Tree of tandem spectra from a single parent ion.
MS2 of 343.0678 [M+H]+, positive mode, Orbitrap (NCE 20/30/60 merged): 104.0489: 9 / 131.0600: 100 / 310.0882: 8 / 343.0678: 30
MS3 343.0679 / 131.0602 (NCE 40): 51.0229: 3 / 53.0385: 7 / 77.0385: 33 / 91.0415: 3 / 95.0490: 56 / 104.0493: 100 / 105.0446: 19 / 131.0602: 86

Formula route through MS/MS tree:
C16H15N4OS2+, minus C8H8N2OS2 gives C8H7N2+
Formula: C16H14N4OS2
Smiles: Cc1cc2c(=O)n(C)c(SCc3nc4ccccc4[nH]3)nc2s1
